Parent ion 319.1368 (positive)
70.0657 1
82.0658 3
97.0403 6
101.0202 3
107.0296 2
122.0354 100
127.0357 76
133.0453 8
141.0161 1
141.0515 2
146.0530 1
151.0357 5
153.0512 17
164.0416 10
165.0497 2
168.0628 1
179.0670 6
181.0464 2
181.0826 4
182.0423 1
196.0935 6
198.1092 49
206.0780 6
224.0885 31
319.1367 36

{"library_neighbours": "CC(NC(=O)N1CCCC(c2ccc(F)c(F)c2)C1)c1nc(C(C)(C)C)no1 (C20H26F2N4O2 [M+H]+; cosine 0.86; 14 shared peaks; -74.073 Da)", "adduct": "[M+H]+", "candidate_formulas": "C16H16F2N4O (+1.0 ppm), C10H18N6O6 (+2.3 ppm), C13H22F4O2S (+5.8 ppm), C11H25ClFN2O3P (+6.3 ppm), C10H21ClF2N4O3 (+7.9 ppm); 49 CHNOPSFCl formulas within 10 ppm", "formula": "C16H16F2N4O", "fragments": "198.1092 C11H14F2N+; 127.0357 C7H5F2+; 122.0354 C5H4N3O+", "smiles": "C(=O)(Nc1ccnnc1)N1CCCC(c2ccc(F)c(F)c2)C1", "instrument": "Bruker timsTOF Pro 2", "collision_energy": "stepped 20/40/60 eV", "ccs": "171.0"}
